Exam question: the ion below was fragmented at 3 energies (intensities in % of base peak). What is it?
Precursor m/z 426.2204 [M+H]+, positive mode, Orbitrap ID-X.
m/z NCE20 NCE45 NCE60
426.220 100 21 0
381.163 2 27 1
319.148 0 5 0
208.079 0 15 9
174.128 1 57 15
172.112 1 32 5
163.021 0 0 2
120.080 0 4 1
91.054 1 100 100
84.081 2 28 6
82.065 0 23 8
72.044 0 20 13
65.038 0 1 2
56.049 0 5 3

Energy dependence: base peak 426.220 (C24H32N3O2S+) at low CE -> 91.054 (C7H7+) at high CE.
Q: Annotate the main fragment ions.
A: 381.163 C22H25N2O2S+, 208.079 C11H14NOS+, 174.128 C12H16N+, 172.112 C12H14N+, 91.054 C7H7+, 84.081 C5H10N+, 82.065 C5H8N+, 72.044 C3H6NO+
Q: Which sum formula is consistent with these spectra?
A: C24H31N3O2S
Q: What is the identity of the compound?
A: N5-(1-BENZYLPIPERIDIN-4-YL)-N2,N2-DIMETHYL-4,5,6,7-TETRAHYDRO-1-BENZOTHIOPHENE-2,5-DICARBOXAMIDE
Q: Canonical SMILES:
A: CN(C)C(=O)c1cc2c(s1)CCC(C(=O)NC1CCN(Cc3ccccc3)CC1)C2
